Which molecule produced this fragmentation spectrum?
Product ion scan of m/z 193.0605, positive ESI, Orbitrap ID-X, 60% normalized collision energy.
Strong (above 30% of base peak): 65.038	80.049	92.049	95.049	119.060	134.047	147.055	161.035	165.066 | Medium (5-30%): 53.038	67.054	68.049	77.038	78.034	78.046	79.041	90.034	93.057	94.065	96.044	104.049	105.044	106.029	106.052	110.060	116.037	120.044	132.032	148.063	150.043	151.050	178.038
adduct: [M+H]+
formula: C9H8N2O3
smiles: Cn1ncc2c(O)cc(C(=O)O)cc21
name: 4-hydroxy-1-methyl-1H-indazole-6-carboxylic acid
